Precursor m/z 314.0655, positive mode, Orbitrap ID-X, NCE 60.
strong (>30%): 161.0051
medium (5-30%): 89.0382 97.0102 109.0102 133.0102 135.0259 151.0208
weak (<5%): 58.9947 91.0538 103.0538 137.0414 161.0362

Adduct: [M+H]+
Neutral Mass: 313.0595
Precursor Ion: C17H16NOS2+
Fragments: 161.0051 C9H5OS+, 151.0208 C8H7OS+, 135.0259 C8H7S+, 133.0102 C8H5S+, 109.0102 C6H5S+, 97.0102 C5H5S+
Formula: C17H15NOS2
Rdbe: 11
Groups: amide, benzene ring, thiophene
Smiles: O=C(NCC1(c2ccsc2)CC1)c1cc2ccccc2s1
